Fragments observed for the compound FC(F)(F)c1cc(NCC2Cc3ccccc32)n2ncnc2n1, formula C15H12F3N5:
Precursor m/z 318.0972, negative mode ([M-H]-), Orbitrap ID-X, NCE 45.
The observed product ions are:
# major (>30%)
66.009 202.034 [C6H3F3N5-] 231.067 [C14H7N4-]
# moderate (5-30%)
68.995 [CF3-] 83.036 92.995 132.031 [C5H2N5-] 154.021 [C6H2F2N3-] 160.012 174.015 187.023 [C6H2F3N4-] 248.093 [C14H10N5-] 251.073 258.078 [C15H8N5-] 291.086 [C14H10F3N4-] 318.097 [C15H11F3N5-]
